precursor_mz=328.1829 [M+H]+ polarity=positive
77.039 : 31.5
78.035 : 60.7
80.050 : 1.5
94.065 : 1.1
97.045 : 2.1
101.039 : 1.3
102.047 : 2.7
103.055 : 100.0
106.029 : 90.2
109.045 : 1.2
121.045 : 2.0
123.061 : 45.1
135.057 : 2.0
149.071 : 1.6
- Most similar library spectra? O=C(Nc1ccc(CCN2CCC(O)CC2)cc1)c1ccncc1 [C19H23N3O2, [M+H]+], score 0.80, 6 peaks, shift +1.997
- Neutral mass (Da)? 327.1747
- Composition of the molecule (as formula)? C19H22FN3O
- formula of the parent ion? C19H23FN3O+
- Contained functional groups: amide, tertiary amine, benzene ring, pyridine, aryl fluoride
- Resolved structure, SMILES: C(=O)(c1ccncc1)N1CCCN(CCc2ccccc2F)CC1
- Compound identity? 1-[2-(2-fluorophenyl)ethyl]-4-(pyridine-4-carbonyl)-1,4-diazepane
- Which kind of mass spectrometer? Bruker timsTOF Pro 2
- CE: 60 eV
- Collision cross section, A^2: 173.6
